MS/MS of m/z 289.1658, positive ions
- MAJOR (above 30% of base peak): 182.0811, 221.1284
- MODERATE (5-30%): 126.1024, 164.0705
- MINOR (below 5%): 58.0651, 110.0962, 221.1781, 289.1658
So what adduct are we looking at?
[M+H]+
Formula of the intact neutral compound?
C15H20N4O2
Ion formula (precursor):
C15H21N4O2+
Can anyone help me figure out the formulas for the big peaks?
221.1284 C12H17N2O2+; 164.0705 C9H10NO2+; 126.1024 C6H12N3+; 58.0651 C3H8N+
Which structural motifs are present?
amide, pyridine, pyrazole
SMILES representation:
CCc1[nH]c(=O)c(C(=O)N(C)CCn2cccn2)cc1C
MS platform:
Orbitrap ID-X
Energy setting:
30% (normalized)
